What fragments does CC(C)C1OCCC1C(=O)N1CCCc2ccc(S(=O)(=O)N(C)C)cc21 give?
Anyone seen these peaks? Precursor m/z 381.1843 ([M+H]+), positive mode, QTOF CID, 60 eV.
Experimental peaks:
                m/z  Relative intensity          annotation
-----------------------------------------------------------
            95.0859                  20              C7H11+
           117.0577                  31
           130.0659                  38              C9H8N+
           132.0813                 100             C9H10N+
           144.0810                  15            C10H10N+
           170.0971                  29            C12H12N+
           172.0766                  25           C11H10NO+
           175.0874                  71
           184.0768                  17           C12H10NO+
           184.1127                  16            C13H14N+
           186.0923                  20           C12H12NO+
           198.0923                  16           C13H12NO+
